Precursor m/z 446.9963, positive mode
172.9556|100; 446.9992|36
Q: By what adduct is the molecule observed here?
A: [M+H]+
Q: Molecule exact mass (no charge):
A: 445.9895
Q: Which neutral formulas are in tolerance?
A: C20H12Cl2N2O4S (-1.0 ppm), C10H5F6N8O2PS (-1.7 ppm), C18H10F4O5S2 (-3.5 ppm), C11H12Cl2F4N2O8 (-3.7 ppm), C13H8FN4O11P (-4.7 ppm); 192 CHNOPSFCl formulas within 5 ppm
Q: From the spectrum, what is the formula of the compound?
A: C20H12Cl2N2O4S
Q: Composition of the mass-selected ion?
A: C20H13Cl2N2O4S+
Q: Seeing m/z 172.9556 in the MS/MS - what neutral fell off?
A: C13H10N2O3S
Q: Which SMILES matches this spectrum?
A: O=C(Oc1cccc(NC2=NS(=O)(=O)c3ccccc32)c1)c1ccc(Cl)cc1Cl
Q: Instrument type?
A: Orbitrap ID-X
Q: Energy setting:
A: NCE 20%
